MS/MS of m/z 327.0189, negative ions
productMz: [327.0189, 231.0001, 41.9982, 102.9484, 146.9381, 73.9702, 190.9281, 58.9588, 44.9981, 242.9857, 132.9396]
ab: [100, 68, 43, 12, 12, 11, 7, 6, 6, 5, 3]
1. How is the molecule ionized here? [M-H]-
2. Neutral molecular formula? C11H12ClF3N2O2S
3. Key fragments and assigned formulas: 231.0001 C8H8ClN2O2S-, 41.9982 CNO-
4. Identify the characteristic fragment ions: 41.9982 = cyanate
5. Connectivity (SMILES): O=C(c1s[nH]c(=O)c1Cl)N(CCC(F)(F)F)CC1CC1
6. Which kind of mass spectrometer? Orbitrap ID-X, MSn scans merged into one pseudo-MS2
7. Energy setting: merged NCE 20/40/45/60
